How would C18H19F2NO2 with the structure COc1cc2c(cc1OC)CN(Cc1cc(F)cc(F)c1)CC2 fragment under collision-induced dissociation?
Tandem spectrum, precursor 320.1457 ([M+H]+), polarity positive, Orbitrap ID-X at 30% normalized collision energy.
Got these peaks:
peak_mz: 127.035 I: 25 label: C7H5F2+
peak_mz: 156.062 I: 89 label: C8H8F2N+
peak_mz: 164.083 I: 28 label: C10H12O2+
peak_mz: 165.091 I: 95 label: C10H13O2+
peak_mz: 176.083 I: 13 label: C11H12O2+
peak_mz: 179.106 I: 100 label: C11H15O2+
peak_mz: 193.109 I: 26 label: C11H15NO2+
peak_mz: 320.145 I: 93 label: C18H20F2NO2+
